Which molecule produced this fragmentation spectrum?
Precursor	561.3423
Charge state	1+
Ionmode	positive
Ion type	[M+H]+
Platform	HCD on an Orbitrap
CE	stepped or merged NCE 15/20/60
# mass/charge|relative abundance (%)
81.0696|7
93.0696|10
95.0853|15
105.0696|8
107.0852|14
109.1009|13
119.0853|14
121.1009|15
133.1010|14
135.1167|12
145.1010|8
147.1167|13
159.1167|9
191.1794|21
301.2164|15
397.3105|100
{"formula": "C32H48O8", "class": "Prenol lipids / Triterpenoids", "smiles": "CC(=O)OC1CC2C3(C)CCC(OC(=O)CC(=O)O)C(C)(C)C3CCC2(C)C2(C)CCC(C3(C)CCC(=O)O3)C12"}
